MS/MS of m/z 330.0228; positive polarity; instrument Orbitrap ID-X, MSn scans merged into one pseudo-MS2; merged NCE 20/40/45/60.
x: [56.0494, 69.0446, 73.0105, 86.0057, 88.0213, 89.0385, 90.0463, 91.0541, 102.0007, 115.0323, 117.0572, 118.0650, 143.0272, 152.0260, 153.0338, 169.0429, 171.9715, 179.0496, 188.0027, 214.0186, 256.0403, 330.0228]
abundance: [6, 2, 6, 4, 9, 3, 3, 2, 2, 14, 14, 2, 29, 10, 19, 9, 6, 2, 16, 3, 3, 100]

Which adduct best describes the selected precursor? [M+H]+
Candidate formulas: C12H13ClN3O2PS (+0.2 ppm), C13H13Cl2N3OS (-0.3 ppm), C9H3ClF3N9 (+1.0 ppm), C11H9ClFN5O2S (+1.7 ppm), C16H6ClF2N3O (-3.7 ppm); 45 CHNOPSFCl formulas within 5 ppm
Determine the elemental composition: C13H13Cl2N3OS
Major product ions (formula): 188.0027 C8H8Cl2N+, 171.9715 C7H4Cl2N+, 169.0429 C7H9N2OS+, 152.0260 C8H7ClN+, 143.0272 C5H7N2OS+, 117.0572 C8H7N+, 115.0323 C4H7N2S+, 56.0494 C3H6N+
Structure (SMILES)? O=C1CSC(N2CCN(c3ccc(Cl)c(Cl)c3)CC2)=N1
